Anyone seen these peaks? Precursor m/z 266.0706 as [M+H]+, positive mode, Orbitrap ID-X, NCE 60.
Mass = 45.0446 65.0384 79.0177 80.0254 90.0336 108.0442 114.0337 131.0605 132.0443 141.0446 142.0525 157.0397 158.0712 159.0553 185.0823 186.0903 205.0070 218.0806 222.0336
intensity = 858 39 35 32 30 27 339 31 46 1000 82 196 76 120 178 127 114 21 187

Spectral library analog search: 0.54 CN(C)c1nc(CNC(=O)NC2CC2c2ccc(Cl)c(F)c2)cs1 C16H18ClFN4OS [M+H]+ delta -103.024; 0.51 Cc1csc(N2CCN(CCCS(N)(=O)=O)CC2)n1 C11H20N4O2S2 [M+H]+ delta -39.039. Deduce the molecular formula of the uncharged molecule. C10H11N5O2S. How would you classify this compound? Benzene and substituted derivatives / Benzenesulfonamides. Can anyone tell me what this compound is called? 4-[(6-AMINO-4-PYRIMIDINYL)AMINO]BENZENESULFONAMIDE. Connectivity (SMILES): Nc1cc(Nc2ccc(S(N)(=O)=O)cc2)ncn1.
